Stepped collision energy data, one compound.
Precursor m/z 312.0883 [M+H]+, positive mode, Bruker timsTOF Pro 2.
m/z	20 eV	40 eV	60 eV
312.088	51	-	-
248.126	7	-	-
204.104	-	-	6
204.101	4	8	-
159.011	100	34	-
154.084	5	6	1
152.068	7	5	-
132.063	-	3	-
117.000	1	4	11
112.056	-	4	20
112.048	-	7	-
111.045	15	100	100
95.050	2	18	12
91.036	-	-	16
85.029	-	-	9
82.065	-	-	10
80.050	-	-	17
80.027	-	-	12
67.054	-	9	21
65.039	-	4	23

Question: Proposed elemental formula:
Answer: C12H16F3NO3S
Question: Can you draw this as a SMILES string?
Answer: Cc1cc(S(=O)(=O)N2CC(C)(CC(F)(F)F)C2)c(C)o1
